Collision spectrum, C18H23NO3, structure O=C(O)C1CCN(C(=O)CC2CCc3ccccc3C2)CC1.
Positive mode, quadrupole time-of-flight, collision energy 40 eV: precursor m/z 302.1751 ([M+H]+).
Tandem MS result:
ProductMz: 84.082 91.055 94.065 112.076 117.070 127.055 128.063 129.070 130.083 145.102
rel_int: 13 6 2 32 5 2 8 100 35 7
ion: [C5H10N+] [C7H7+] [C6H8N+] [C6H10NO+] [C9H9+] [C10H7+] [C10H8+] [C10H9+] - [C11H13+]
CCS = 171.9
